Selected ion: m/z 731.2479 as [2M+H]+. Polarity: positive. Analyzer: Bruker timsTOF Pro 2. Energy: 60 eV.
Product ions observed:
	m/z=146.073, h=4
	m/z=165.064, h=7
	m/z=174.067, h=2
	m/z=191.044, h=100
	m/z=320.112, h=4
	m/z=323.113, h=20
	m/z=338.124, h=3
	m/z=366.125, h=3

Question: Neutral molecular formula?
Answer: C15H14F3N7O
Question: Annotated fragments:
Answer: 165.064 C6H8F3N2+
Question: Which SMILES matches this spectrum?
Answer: Cc1nn(CC(F)(F)F)cc1C(=O)Nc1cccc(-n2nnnc2C)c1
